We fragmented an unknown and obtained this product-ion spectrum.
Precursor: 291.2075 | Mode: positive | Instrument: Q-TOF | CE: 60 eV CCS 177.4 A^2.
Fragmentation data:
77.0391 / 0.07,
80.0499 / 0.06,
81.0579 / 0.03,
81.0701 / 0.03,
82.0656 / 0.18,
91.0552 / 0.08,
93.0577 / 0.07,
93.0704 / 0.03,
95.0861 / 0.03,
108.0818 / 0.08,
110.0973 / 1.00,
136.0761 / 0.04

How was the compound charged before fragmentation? [M+H]+. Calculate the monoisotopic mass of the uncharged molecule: 290.1994. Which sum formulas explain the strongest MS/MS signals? 110.0973 C7H12N+, 108.0818 C7H10N+, 93.0577 C6H7N+, 91.0552 C7H7+, 82.0656 C5H8N+. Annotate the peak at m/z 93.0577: C6H7N+. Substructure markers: 91.0552 = benzyl/tropylium, 77.0391 = phenyl. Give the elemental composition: C17H26N2O2. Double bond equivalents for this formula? 6. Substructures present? amide, phenol, secondary amine, benzene ring, piperidine. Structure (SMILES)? CCc1ccc(O)c(NC(=O)CC(C)C2CCCNC2)c1.
